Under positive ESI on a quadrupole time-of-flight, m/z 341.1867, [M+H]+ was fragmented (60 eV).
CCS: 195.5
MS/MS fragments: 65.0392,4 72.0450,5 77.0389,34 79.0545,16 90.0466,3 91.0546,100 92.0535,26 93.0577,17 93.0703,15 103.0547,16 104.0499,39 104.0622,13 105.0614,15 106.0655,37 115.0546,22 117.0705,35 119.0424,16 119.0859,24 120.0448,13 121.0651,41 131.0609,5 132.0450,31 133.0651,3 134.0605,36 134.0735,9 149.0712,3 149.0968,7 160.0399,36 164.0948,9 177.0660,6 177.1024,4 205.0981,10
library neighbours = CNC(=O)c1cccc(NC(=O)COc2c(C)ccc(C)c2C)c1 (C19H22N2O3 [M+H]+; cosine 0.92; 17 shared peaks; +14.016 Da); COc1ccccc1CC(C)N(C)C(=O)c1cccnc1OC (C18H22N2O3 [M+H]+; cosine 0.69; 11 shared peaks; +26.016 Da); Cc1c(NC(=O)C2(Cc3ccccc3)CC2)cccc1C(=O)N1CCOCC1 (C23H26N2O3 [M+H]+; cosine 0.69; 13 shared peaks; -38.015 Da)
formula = C20H24N2O3
fragments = 160.0399 C9H6NO2+, 134.0605 C8H8NO+, 121.0651 C8H9O+, 117.0705 C9H9+, 106.0655 C7H8N+, 104.0499 C7H6N+, 91.0546 C7H7+, 77.0389 C6H5+
smiles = Cc1ccc(CC)c(OCC(=O)Nc2cccc(C(=O)NCC)c2)c1
